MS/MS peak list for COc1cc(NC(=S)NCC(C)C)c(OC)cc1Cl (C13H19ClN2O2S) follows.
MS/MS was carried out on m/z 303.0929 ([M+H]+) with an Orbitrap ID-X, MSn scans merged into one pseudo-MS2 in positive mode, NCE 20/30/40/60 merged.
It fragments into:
intense (> 30 %): 188.0471 [C8H11ClNO2+] / 130.0052 / 173.0237 [C7H8ClNO2+]
moderate (5–30 %): 57.0698 [C4H9+] / 303.0931 [C13H20ClN2O2S+] / 158.0001 / 74.0962 [C4H12N+] / 214.9802 [C8H6ClNO2S+] / 199.9567 / 138.0548 [C7H8NO2+] / 59.9901 [CH2NS+] / 116.0527 [C5H10NS+]
